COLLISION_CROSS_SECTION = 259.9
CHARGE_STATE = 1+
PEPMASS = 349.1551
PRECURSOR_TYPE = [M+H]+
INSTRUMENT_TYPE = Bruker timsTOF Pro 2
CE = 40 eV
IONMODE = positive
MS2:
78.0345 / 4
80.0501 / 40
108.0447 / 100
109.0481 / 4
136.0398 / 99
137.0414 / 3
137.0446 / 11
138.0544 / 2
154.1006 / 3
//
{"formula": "C21H20N2O3", "smiles": "c1cccc(-c2ccccc2)c1OCCNC(=O)Cn1ccccc1=O"}
